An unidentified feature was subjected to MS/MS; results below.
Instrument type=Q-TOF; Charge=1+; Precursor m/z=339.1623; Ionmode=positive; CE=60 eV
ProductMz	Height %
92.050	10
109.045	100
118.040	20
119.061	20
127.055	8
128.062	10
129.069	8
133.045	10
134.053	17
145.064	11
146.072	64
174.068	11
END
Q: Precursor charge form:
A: [M+H]+
Q: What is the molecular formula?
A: C19H19FN4O
Q: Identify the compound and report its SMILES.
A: CCc1nc2c(C(=O)NC3CC(c4ccccc4F)C3)ccnc2[nH]1
